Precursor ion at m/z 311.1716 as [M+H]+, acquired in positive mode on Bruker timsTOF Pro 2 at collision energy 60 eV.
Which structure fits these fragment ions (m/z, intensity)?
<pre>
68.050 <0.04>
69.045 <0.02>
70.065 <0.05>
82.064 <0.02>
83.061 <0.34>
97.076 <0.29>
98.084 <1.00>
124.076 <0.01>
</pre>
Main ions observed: 98.084 C5H10N2+; 97.076 C5H9N2+; 83.061 C4H7N2+
Calculated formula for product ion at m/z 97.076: C5H9N2+
So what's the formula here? C14H22N4O4
Substructures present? carboxylic acid, tertiary amine, piperazine
Putative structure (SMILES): CCc1nc(CN2CCN(C3(C(=O)O)CCOC3)CC2)no1
